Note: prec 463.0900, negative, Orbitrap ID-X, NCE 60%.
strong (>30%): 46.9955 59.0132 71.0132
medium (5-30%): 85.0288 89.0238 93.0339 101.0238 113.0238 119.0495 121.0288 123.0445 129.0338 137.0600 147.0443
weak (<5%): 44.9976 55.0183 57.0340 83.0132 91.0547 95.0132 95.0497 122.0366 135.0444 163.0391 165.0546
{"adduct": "[M-H]-", "formula": "C18H24O12S", "smiles": "OC1C(O)C(CO)OC(OC2OC=C(C(=O)O)C3C(O)C=C(COC(=O)SC)C23)C1O", "name": "paederosidic acid"}
